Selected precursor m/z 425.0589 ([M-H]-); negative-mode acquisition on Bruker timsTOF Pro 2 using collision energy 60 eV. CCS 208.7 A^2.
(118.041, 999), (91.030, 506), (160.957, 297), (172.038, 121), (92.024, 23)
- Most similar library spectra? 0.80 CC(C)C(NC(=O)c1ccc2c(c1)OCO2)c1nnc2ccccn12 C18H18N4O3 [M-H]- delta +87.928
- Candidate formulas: C21H16Cl2N4O2 (+2.7 ppm), C20H7FN8O3 (+8.6 ppm), C16H25Cl2N2O3PS (-9.1 ppm); 320 CHNOPSFCl formulas within 10 ppm
- Which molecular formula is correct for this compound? C21H16Cl2N4O2
- SMILES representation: CC(NC(=O)c1ccc(Oc2cccc(Cl)c2Cl)cc1)c1nnc2ccccn12
